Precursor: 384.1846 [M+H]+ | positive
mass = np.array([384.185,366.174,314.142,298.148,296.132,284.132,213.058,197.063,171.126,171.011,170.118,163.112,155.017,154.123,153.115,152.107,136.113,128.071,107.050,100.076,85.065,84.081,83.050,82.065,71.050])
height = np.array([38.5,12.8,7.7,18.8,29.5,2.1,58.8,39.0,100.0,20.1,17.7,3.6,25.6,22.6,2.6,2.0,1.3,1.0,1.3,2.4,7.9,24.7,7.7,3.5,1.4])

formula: C19H29NO5S
fragments: 213.058 C10H13O3S+; 197.063 C10H13O2S+; 171.126 C9H17NO2+
smiles: Cc1cc(S(=O)(=O)N2CC(C)(C)OC3(CCOC3)C2)ccc1OC(C)C
instrument: Bruker timsTOF Pro 2
collision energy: 20 eV
ccs: 191.9
